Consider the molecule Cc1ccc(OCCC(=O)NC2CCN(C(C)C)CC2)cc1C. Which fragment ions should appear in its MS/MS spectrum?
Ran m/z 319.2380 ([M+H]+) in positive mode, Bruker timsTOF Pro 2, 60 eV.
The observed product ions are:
77.040 14 C6H5+
79.056 19 C6H7+
84.082 52 C5H10N+
91.056 15 C7H7+
103.055 16 C8H7+
105.071 100 C8H9+
126.129 29 C8H16N+
135.082 24 C9H11O+
